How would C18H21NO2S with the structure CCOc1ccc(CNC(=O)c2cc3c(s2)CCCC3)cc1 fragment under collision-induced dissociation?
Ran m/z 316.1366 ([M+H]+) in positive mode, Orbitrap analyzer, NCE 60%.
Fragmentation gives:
#1 107.0489 = 100 (C7H7O+)
#2 135.0803 = 6 (C9H11O+)
#3 165.0369 = 16 (C9H9OS+)
